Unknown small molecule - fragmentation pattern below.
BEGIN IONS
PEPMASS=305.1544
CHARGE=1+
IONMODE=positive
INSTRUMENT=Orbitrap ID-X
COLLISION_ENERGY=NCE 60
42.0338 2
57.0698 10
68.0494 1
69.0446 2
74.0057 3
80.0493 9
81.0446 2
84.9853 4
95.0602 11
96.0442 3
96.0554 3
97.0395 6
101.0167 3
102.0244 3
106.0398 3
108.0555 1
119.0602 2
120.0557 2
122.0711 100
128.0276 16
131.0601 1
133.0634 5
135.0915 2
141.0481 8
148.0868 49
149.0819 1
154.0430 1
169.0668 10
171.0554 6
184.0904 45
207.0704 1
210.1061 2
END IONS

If [M+H]+ is correct, the neutral compound is 305.1544 - 1.0073 = 304.1471 Da.
Candidate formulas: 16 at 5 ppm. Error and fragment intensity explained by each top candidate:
C14H20N6S +0.4 ppm, 95%
C13H22ClFN4O +1.7 ppm, 55%
C12H22FN4O2P +2.2 ppm, 68%
C11H21FN6OS -3.4 ppm, 97%
C11H18F2N6O2 +3.9 ppm, 68%
Equal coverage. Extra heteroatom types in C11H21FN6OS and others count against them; C14H20N6S stands (+0.4 ppm, RDBE 8).
What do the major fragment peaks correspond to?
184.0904 C8H14N3S+, loss of C6H7N3
169.0668 C7H11N3S+, loss of C7H10N3
148.0868 C8H10N3+, loss of C6H11N3S
141.0481 C6H9N2S+, loss of C8H12N4
128.0276 C4H6N3S+, loss of C10H15N3
122.0711 C6H8N3+, loss of C8H13N3S
57.0698 C4H9+, loss of C10H12N6S; butyl cation
Substructure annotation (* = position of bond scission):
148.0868 *CCN(CC*)c1ncccn1
141.0481 *c1nnc(C(C)(C)C)s1
57.0698 *C(C)(C)C
This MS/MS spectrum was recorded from CC(C)(C)c1nnc(N2CCN(c3ncccn3)CC2)s1, which has the formula C14H20N6S.
